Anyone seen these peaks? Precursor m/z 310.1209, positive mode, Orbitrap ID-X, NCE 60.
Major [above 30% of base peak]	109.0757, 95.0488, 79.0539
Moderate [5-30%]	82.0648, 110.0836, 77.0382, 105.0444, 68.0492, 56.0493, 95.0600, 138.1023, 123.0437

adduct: [M+H]+
formula: C14H19N3O3S
diagnostic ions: 77.0382 = phenyl
groups: methoxy, sulfonamide, benzene ring, pyrazole
smiles: O=S(=O)(c1ccccc1OC)N(C)Cc1cnn(C)c1C
